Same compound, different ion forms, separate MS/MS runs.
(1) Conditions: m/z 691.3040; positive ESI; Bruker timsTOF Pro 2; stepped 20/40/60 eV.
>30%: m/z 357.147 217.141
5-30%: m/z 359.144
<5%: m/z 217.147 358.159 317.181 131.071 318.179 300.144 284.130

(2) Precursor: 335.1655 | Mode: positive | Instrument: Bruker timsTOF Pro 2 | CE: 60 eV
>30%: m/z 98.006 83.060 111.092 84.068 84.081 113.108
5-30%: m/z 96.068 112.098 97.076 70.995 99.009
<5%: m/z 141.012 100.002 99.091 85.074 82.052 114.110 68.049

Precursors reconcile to 334.1574 from 691.3040 as [2M+Na]+, 334.1582 from 335.1655 as [M+H]+.
Question: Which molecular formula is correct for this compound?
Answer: C15H22N6OS
Question: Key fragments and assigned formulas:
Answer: from the [2M+Na]+ precursor, 357.147 C15H22N6NaOS+
Question: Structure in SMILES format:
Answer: CCN1CCN(C(=O)NCc2cscn2)CC1c1nccn1C
Question: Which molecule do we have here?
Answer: 4-ethyl-3-(1-methyl-1H-imidazol-2-yl)-N-[(1,3-thiazol-4-yl)methyl]piperazine-1-carboxamide
